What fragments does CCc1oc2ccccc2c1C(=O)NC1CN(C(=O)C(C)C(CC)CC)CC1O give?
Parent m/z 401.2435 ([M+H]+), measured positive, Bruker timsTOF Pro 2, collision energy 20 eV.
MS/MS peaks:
99.1168	3	C7H15+
173.0603	35	C11H9O2+
190.0867	3	C11H12NO2+
257.1285	29	C15H17N2O2+
275.1391	59	C15H19N2O3+
383.2325	2	C23H31N2O3+
401.2436	100	C23H33N2O4+
